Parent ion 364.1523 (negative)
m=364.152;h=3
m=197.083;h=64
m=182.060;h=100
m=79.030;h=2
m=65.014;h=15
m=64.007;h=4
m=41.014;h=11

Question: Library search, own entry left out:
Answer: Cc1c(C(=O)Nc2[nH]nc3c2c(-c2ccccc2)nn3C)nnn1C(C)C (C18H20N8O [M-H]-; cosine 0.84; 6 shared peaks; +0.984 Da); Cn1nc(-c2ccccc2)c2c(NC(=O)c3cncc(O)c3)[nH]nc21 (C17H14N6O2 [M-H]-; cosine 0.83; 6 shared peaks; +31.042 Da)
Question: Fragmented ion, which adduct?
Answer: [M-H]-
Question: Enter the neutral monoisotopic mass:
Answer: 365.1600
Question: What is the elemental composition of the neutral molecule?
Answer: C18H19N7O2
Question: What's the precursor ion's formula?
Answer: C18H18N7O2-
Question: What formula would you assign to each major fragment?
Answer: 197.083 C11H9N4-; 182.060 C10H6N4-; 65.014 C3HN2-; 64.007 C3N2-
Question: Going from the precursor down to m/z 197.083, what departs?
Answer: C7H9N3O2
Question: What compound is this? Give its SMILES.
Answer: COC(C(=O)Nc1[nH]nc2c1c(-c1ccccc1)nn2C)c1cnn(C)c1
Question: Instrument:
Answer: Orbitrap ID-X, MSn scans merged into one pseudo-MS2
Question: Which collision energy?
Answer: merged NCE 20/30/40/60
